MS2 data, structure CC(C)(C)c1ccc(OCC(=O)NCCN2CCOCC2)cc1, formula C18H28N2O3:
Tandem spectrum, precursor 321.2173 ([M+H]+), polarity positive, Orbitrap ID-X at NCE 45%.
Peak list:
178.086   999
234.149   893
85.052   492
57.070   184
163.112   97
114.091   95
107.049   70
44.050   63
100.076   52
321.217   37
88.076   31
